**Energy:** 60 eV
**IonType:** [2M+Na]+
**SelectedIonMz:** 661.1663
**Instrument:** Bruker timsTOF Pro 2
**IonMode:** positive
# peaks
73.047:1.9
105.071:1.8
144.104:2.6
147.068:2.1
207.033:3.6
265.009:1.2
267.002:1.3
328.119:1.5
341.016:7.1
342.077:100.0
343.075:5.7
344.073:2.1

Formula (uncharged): C16H17NO4S
What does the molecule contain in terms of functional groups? amide; methoxy; benzene ring; thiophene
Annotated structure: COc1cc(C(=O)NCCc2ccsc2)cc2c1OCCO2
